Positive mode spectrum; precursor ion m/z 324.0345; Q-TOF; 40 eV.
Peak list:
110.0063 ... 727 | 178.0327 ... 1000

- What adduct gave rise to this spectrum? [M+H]+
- Which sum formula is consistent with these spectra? C12H12F3NO2S2
- Compound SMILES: Cc1oc(-c2ccsc2)nc1CSCC(O)C(F)(F)F
